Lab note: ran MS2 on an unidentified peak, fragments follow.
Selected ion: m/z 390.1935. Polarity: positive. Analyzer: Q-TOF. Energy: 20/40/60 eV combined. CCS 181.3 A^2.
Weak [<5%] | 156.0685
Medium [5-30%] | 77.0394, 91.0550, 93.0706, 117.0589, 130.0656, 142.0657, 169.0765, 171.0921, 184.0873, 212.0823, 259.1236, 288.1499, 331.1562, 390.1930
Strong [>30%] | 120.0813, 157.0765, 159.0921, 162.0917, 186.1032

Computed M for [M+H]+: 390.1935 - 1.0073 = 389.1862
Of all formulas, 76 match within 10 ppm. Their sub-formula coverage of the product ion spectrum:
C19H24FN5O3 -0.2 ppm, 97%
C20H28N3O3P -1.6 ppm, 97%
C22H23N5O2 +2.7 ppm, 98%
C17H24ClN9 +4.9 ppm, 95%
Tied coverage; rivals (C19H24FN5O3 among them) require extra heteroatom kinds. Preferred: C22H23N5O2, +2.7 ppm, RDBE 14.
Fragment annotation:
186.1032 C11H12N3+, loss of C11H12N2O2
162.0917 C10H12NO+, loss of C12H12N4O
159.0921 C10H11N2+, loss of C12H13N3O2
157.0765 C10H9N2+, loss of C12H15N3O2
120.0813 C8H10N+, loss of C14H14N4O2
Solution: N-{[4-(acetamidomethyl)phenyl]methyl}-1-phenyl-1H,4H,5H,6H-pyrrolo[3,4-c]pyrazole-5-carboxamide (C22H23N5O2), SMILES CC(=O)NCc1ccc(CNC(=O)N2Cc3cnn(-c4ccccc4)c3C2)cc1.
